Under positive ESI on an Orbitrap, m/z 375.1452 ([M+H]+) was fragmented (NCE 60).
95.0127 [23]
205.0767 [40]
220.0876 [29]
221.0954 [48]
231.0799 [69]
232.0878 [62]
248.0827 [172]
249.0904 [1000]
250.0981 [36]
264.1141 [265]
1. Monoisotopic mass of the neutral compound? 374.1379
2. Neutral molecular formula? C21H18N4O3
3. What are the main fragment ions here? 264.1141 C16H14N3O+, 250.0981 C15H12N3O+, 248.0827 C15H10N3O+, 232.0878 C15H10N3+, 205.0767 C14H9N2+
4. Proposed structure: COc1ccc2c(n1)c(CCNC(=O)c1ccco1)c1n2Cc2cccnc2-1
5. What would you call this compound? nmdpef
